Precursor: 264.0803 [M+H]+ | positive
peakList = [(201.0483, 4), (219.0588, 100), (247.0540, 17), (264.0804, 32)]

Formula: C12H13N3O2S
Rdbe: 8
Smiles: C(N)(=O)C1CC(O)CN1c1nc2ccccc2s1
Instrument: Bruker timsTOF Pro 2
Collision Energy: 20 eV
Ccs: 155.0
